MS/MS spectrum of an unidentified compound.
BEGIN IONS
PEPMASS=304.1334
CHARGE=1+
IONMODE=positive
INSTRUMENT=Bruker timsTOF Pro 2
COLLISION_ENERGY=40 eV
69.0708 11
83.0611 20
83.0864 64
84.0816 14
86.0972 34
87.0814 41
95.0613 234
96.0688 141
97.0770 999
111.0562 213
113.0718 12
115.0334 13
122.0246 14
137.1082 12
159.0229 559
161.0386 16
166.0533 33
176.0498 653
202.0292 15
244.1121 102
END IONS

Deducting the [M+H]+ adduct from the precursor gives 304.1334 - 1.0073 = 303.1261 Da.
A 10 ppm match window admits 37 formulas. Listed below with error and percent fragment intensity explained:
C11H19FN5O2P +0.3 ppm, 100%
C10H15F2N7O2 +2.0 ppm, 100%
C12H21N3O4S +2.8 ppm, 100%
C16H13N7 +9.5 ppm, 88%
Fragments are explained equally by C12H21N3O4S and C10H15F2N7O2; identified formula C12H21N3O4S (+2.8 ppm, RDBE 4).
Can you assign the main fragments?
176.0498 C5H10N3O2S+, loss of C7H12O2
159.0229 C5H7N2O2S+, loss of C7H15NO2
97.0770 C5H9N2+, loss of C7H13NO4S
96.0688 C5H8N2+, loss of C7H14NO4S
95.0613 C5H7N2+, loss of C7H15NO4S
Q: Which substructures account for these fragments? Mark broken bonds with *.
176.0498 *NS(=O)(=O)c1c(C)cnn1C
159.0229 *S(=O)(=O)c1c(C)cnn1C
97.0770 *c1c(C)cnn1C
96.0688 *c1c(C)cnn1C
Answer: C12H21N3O4S, c1nn(C)c(S(=O)(=O)NC(CC(=O)O)C(C)(C)C)c1C
